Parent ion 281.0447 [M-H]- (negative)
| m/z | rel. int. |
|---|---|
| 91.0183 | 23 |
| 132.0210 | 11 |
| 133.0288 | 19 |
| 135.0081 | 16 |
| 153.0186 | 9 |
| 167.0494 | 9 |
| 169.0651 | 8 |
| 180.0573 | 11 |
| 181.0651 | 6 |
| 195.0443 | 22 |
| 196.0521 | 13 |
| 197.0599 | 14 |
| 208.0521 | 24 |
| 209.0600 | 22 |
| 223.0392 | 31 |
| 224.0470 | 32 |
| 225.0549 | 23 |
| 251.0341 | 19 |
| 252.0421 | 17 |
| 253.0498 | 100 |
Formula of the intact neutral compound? C16H10O5. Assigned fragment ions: 253.0498 C15H9O4-; 225.0549 C14H9O3-; 224.0470 C14H8O3-; 223.0392 C14H7O3-; 209.0600 C14H9O2-; 208.0521 C14H8O2-; 133.0288 C8H5O2-; 91.0183 C6H3O-. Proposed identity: Pseudobaptigenin. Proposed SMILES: O=c1c(-c2ccc3c(c2)OCO3)coc2cc(O)ccc12. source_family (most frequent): Fabaceae. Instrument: Orbitrap ID-X. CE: NCE 60%.
